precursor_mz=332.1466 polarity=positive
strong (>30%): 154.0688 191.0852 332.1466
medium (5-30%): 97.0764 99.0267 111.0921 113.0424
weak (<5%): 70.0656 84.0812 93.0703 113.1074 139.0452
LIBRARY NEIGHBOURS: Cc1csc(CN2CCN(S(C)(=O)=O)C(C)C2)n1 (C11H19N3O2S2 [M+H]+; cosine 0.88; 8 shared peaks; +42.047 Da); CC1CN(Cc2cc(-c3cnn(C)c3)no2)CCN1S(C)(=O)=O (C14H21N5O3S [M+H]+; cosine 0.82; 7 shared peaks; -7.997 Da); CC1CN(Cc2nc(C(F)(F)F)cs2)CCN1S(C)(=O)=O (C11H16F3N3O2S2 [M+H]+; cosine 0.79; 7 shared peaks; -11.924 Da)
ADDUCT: [M+H]+
FORMULA: C14H25N3O2S2
NAME: (2S)-4-[(4-tert-butyl-1,3-thiazol-2-yl)methyl]-1-methanesulfonyl-2-methylpiperazine
SMILES: CC1CN(Cc2nc(C(C)(C)C)cs2)CCN1S(C)(=O)=O
INSTRUMENT: Bruker timsTOF Pro 2
COLLISION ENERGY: 20/40/60 eV combined
CCS: 172.2
